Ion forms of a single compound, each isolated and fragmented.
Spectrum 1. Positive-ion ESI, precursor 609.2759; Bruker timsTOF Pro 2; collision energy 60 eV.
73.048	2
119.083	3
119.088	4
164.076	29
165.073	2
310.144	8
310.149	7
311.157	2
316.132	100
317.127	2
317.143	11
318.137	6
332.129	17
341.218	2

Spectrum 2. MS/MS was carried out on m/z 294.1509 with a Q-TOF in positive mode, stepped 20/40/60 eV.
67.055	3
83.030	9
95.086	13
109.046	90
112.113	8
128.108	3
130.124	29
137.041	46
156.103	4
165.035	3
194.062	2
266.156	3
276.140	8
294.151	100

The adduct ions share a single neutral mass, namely 293.1433 from 609.2759 as [2M+Na]+; 293.1436 from 294.1509 as [M+H]+.
Formula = C16H20FNO3
Fragments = from the [2M+Na]+ precursor, 316.132 C16H20FNNaO3+
Smiles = CC1CCC(CO)CN1C(=O)C1Cc2cc(F)ccc2O1
